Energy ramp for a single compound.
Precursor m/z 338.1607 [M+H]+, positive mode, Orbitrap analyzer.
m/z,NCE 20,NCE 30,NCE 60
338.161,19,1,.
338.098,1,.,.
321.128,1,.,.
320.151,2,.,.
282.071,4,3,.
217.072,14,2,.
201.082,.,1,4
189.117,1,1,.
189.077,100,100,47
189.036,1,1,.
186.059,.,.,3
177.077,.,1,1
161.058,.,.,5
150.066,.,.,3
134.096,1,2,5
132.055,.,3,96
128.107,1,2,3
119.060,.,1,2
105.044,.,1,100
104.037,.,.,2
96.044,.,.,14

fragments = 217.072 C10H9N4O2+, 189.077 C9H9N4O+
formula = C18H19N5O2
smiles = Cc1cccc(NC(=O)Cn2nc(-c3ccccn3)n(C)c2=O)c1C
